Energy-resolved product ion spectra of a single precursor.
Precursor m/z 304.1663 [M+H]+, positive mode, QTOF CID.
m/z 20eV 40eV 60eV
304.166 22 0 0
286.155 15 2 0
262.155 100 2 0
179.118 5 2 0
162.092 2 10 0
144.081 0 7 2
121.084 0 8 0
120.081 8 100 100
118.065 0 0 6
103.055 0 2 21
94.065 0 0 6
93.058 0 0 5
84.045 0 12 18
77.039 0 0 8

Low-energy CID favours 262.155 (C14H20N3O2+), whereas high-energy CID favours 120.081 (C8H10N+).
Major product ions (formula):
286.155 C16H20N3O2+; 262.155 C14H20N3O2+; 120.081 C8H10N+; 103.055 C8H7+; 84.045 C4H6NO+
What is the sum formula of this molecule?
C16H21N3O3
Any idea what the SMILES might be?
CC(=O)Nc1ccc(CCNC(=O)CC2CCC(=O)N2)cc1
Name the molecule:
N-[2-(4-acetamidophenyl)ethyl]-2-(5-oxopyrrolidin-2-yl)acetamide
